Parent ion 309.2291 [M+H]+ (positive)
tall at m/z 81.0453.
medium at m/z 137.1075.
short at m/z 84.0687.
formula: C16H28N4O2
smiles: CCC(C(=O)O)N1CCN(Cc2cnn(C(C)(C)C)c2)CC1
instrument: Bruker timsTOF Pro 2
collision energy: 40 eV
ccs: 181.3
